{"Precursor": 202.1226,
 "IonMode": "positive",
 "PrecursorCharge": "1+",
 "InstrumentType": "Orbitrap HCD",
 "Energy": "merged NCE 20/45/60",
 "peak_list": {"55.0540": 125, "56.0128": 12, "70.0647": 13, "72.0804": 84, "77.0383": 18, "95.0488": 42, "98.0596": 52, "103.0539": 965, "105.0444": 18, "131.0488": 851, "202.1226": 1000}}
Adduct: [M+H]+
Neutral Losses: C4H9N (pyrrolidine) to 131.0488
Formula: C13H15NO
Groups: amide, benzene ring, pyrrolidine
Name: 1-Cinnamoylpyrrolidine
Smiles: N1(C(=O)C=Cc2ccccc2)CCCC1
Main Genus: Piper
